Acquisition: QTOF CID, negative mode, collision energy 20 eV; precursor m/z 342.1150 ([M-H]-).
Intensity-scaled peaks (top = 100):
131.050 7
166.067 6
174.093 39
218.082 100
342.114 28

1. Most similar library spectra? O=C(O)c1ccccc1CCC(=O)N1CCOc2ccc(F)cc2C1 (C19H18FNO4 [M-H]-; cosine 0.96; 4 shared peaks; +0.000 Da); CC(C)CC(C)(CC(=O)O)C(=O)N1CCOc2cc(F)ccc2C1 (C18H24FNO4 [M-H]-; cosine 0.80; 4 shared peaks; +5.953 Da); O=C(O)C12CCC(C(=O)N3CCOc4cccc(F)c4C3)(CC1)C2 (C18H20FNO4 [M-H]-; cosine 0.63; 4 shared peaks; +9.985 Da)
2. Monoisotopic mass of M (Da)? 343.1220
3. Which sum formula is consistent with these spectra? C19H18FNO4
4. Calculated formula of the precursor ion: C19H17FNO4-
5. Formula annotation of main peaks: 218.082 C12H12NO3-; 174.093 C11H12NO-; 131.050 C9H7O-
6. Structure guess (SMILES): O=C(O)c1ccccc1CCC(=O)N1CCOc2cccc(F)c2C1
